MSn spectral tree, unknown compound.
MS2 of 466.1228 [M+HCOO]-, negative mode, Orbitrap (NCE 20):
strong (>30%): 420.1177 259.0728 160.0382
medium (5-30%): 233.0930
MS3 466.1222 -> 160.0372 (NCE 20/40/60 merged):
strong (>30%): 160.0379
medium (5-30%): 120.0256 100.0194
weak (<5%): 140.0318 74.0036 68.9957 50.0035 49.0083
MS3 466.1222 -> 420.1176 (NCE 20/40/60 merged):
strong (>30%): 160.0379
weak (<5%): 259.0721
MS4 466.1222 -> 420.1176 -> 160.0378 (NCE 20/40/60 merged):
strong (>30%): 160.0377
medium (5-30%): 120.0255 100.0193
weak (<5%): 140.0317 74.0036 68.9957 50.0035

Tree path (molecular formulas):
C21H19F3N3O6- -(CH2O2)-> C20H17F3N3O4- -(C13H12N2O4)-> C7H5F3N-
Formula	C20H18F3N3O4
Smiles	O=C(NCC1CC(=O)N(c2ccc3c(c2)OCO3)C1)Nc1cccc(C(F)(F)F)c1
